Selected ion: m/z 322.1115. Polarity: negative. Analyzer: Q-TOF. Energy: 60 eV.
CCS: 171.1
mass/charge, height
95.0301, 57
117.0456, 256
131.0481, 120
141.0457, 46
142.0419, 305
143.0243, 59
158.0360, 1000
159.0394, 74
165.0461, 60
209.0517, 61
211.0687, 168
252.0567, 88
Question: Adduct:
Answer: [M-H]-
Question: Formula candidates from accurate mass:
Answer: C11H19ClF5N3 (0.0 ppm), C17H14FN5O (+1.7 ppm), C15H19FN3O2P (-3.5 ppm), C16H19ClFN3O (-4.0 ppm); 45 CHNOPSFCl formulas within 10 ppm
Question: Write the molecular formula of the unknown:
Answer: C17H14FN5O
Question: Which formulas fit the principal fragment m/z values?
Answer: 95.0301 C6H4F-
Question: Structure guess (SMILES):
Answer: O=C(Nc1ccccc1-c1nnnn1C1CC1)c1ccc(F)cc1
